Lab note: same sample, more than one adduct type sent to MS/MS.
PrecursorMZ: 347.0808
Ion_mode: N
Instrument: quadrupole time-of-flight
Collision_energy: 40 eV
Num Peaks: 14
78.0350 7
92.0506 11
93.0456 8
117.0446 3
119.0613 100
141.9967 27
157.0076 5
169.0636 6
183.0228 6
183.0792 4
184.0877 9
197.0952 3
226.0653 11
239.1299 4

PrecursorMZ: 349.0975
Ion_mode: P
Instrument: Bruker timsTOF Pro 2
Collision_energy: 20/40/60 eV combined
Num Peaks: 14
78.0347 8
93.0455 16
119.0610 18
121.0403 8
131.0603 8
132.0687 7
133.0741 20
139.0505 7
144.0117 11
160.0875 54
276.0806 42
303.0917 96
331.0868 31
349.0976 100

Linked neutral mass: 348.0881 from 347.0808 as [M-H]-; 348.0902 from 349.0975 as [M+H]+
What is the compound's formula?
C15H16N4O4S
Determine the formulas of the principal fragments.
from the [M-H]- precursor, 226.0653 C9H12N3O2S-, 141.9967 C5H4NO2S-, 119.0613 C7H7N2-, 93.0456 C5H5N2-, 78.0350 C5H4N-
Molecular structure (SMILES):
S(=O)(=O)(c1cccnc1)N1CCN(c2cccc(C(=O)O)n2)CC1
What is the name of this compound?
6-[4-(pyridine-3-sulfonyl)piperazin-1-yl]pyridine-2-carboxylic acid
